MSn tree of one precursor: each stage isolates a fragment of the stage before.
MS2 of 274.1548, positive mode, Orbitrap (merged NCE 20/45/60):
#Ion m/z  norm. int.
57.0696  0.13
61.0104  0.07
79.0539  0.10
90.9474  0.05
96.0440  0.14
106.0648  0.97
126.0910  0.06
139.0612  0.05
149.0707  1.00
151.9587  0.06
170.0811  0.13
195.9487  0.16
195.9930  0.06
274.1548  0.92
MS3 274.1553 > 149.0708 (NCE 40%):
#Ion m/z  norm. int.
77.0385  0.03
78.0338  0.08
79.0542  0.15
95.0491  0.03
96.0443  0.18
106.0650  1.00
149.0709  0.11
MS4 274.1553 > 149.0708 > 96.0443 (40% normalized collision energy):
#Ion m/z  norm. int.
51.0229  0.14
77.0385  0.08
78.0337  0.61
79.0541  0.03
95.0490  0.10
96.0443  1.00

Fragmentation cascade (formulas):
C15H20N3O2+ -(C7H11NO)-> C8H9N2O+ -(C3H3N)-> C5H6NO+
1. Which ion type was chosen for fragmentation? [M+H]+
2. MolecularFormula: C15H19N3O2
3. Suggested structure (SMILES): CC(C)(C)c1cc(C(=O)Nc2ncccc2CC)no1
